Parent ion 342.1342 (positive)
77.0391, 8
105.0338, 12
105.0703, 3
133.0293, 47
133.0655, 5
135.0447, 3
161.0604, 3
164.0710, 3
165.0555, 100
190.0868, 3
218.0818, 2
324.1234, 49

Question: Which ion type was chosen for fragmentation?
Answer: [M+H]+
Question: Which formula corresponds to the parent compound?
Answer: C19H19NO5
Question: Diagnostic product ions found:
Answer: 135.0447 = methylenedioxybenzyl or methoxybenzoyl, 105.0338 = benzoyl, 77.0391 = phenyl
Question: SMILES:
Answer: COc1ccc(CNC(=O)C2COc3ccccc3C2)cc1C(=O)O
Question: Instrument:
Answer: Bruker timsTOF Pro 2
Question: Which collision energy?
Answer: stepped 20/40/60 eV
Question: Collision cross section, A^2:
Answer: 179.5
